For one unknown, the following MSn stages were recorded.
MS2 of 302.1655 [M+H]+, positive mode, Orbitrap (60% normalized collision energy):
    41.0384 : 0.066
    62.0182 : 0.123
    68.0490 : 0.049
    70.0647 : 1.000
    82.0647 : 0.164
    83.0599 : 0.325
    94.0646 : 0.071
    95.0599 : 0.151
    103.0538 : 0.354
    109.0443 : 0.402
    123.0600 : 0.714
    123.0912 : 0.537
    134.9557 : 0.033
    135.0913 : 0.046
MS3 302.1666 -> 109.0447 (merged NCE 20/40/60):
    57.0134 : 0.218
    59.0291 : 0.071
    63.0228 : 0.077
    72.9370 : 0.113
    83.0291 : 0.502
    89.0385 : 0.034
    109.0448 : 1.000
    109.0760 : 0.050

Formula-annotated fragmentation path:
C17H21FN3O+ -(C10H15N3O)-> C7H6F+
What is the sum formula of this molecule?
C17H20FN3O
Putative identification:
3-(2-fluorophenyl)-1-{3-[(2-methyl-1H-imidazol-1-yl)methyl]azetidin-1-yl}propan-1-one
Any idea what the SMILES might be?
Cc1nccn1CC1CN(C(=O)CCc2ccccc2F)C1
